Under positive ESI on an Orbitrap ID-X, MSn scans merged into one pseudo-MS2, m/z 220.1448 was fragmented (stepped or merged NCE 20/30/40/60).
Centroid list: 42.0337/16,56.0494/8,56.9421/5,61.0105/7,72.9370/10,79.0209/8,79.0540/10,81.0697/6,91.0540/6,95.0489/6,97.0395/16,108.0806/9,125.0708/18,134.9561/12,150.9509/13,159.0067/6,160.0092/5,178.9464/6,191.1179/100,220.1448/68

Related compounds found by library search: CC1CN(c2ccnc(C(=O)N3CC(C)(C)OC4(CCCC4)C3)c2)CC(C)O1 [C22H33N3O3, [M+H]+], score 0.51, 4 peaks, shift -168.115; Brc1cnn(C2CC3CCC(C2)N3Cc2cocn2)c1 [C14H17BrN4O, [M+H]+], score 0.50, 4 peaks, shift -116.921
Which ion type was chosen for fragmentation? [M+H-H2O]+
Monoisotopic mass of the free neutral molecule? 237.1477
Determine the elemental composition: C12H19N3O2
Structure, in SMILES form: CCn1cc2c(n1)C(O)CC1(CCNCC1)O2
